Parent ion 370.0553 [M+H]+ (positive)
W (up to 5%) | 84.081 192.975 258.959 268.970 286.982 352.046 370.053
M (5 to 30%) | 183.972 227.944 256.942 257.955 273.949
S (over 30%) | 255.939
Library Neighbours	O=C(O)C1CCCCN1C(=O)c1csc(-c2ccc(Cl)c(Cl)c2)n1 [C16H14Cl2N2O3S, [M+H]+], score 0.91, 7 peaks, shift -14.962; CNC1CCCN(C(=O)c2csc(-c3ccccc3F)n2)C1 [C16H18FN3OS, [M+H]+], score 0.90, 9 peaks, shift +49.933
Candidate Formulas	C19H10ClF2N3O (-0.1 ppm), C18H11NO8 (-1.2 ppm), C19H12FNO4S (+2.5 ppm), C16H17Cl2N3OS (+2.9 ppm), C10H18ClF2NO7S (+5.3 ppm); 154 CHNOPSFCl formulas within 10 ppm
Formula	C16H17Cl2N3OS
Fragments	257.955 C10H6Cl2NOS+; 255.939 C10H4Cl2NOS+; 227.944 C9H4Cl2NS+
Smiles	CNCC1CCN(C(=O)c2csc(-c3ccc(Cl)cc3Cl)n2)C1
Instrument	Bruker timsTOF Pro 2
Collision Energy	40 eV
Ccs	179.8
